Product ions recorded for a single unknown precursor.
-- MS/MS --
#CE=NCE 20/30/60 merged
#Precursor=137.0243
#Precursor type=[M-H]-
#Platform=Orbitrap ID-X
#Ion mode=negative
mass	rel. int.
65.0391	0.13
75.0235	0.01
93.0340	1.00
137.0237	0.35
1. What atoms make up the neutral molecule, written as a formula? C7H6O3
2. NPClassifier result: Shikimates and Phenylpropanoids; Phenolic acids (C6-C1); Simple phenolic acids
3. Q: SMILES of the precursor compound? O=C(O)c1ccccc1O
4. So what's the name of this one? salicylic acid
